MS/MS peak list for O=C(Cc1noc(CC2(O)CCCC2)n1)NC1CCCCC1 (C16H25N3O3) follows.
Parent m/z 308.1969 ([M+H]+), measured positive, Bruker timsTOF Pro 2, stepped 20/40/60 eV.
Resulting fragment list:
290.1868 (100, C16H24N3O2+), 208.1086 (61, C10H14N3O2+), 191.0820 (39, C10H11N2O2+), 81.0703 (26, C6H9+), 165.1025 (14, C9H13N2O+), 94.0655 (10, C6H8N+), 79.0545 (9, C6H7+), 83.0858 (7, C6H11+), 308.1975 (6, C16H26N3O3+), 163.0865 (6, C9H11N2O+), 126.0303 (5, C4H4N3O2+), 100.0507 (5, C3H6N3O+), 77.0389 (4), 107.0493 (4, C7H7O+), 109.0649 (4, C7H9O+), 190.0981 (4, C10H12N3O+)
